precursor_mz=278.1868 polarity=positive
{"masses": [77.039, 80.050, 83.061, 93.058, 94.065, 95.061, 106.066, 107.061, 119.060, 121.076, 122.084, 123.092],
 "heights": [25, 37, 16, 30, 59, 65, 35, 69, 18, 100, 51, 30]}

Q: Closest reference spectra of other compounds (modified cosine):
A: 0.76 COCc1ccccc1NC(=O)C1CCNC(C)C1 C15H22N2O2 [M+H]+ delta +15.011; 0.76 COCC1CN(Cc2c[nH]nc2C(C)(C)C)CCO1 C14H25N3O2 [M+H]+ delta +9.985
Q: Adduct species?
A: [M+H-CH3OH]+
Q: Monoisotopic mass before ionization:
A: 309.2052
Q: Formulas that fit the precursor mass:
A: C16H27N3O3 (+1.6 ppm), C14H29F2N3S (+2.3 ppm), C14H32NO4P (-3.7 ppm), C15H32ClNO3 (-4.3 ppm), C16H30ClF2N (+7.3 ppm); 14 CHNOPSFCl formulas within 10 ppm
Q: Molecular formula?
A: C16H27N3O3
Q: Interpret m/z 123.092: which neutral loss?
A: C8H13NO2
Q: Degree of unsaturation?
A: 5
Q: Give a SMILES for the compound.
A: O(C)C(CC)(CC)CNC(=O)C1CCOC1c1ccnn1C
Q: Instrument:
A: Bruker timsTOF Pro 2
Q: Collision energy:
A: 60 eV
Q: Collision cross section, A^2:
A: 167.0
